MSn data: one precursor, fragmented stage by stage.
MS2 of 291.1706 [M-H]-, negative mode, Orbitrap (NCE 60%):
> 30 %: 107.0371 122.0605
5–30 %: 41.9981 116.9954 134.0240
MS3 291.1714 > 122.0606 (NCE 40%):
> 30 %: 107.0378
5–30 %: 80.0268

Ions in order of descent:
C16H23N2O3- -(C9H15NO2)-> C7H8NO-
1. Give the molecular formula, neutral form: C16H24N2O3
2. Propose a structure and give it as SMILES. CCC1(CO)CCN(C(=O)Nc2cccc(OC)c2)CC1
